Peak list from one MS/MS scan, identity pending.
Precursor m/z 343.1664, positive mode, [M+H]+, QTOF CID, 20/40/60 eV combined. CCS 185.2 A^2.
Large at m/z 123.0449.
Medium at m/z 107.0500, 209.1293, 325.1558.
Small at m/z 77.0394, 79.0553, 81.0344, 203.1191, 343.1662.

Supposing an [M+H]+ ion, M works out to 343.1664 - 1.0073 = 342.1591 Da.
Formula: C19H22N2O4, +3.4 ppm, RDBE 10 (one of 56 candidates at 10 ppm).
Which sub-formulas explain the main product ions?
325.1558 C19H21N2O3+, loss of water (H2O)
209.1293 C11H17N2O2+, loss of C8H6O2
123.0449 C7H7O2+, loss of C12H16N2O2
107.0500 C7H7O+, loss of C12H16N2O3
81.0344 C5H5O+, loss of C14H18N2O3
77.0394 C6H5+, loss of C13H18N2O4; phenyl
Likely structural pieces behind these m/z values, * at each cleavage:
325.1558 *c1ccccc1CC(=O)N1CCN(C(=O)c2cc(C)oc2C)CC1
209.1293 *N1CCN(C(=O)c2cc(C)oc2C)CC1
123.0449 *C(=O)c1cc(C)oc1C
107.0500 *Cc1ccccc1O
Identification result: 1-[4-(2,5-dimethylfuran-3-carbonyl)piperazin-1-yl]-2-(2-hydroxyphenyl)ethan-1-one (C19H22N2O4) with SMILES Cc1cc(C(=O)N2CCN(C(=O)Cc3ccccc3O)CC2)c(C)o1.
